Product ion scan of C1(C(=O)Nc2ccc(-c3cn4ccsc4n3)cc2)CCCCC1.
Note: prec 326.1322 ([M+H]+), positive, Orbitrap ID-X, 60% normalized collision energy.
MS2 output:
m/z (Th)	rel. int.	Annotation
55.0541	44	C4H7+
83.0854	44	C6H11+
117.0572	5	C8H7N+
144.0804	5	C10H10N+
169.0571	5
189.0480	9
199.0326	6	C11H7N2S+
215.0514	8
216.0592	100	C11H10N3S+
217.0431	9
326.1323	20	C18H20N3OS+
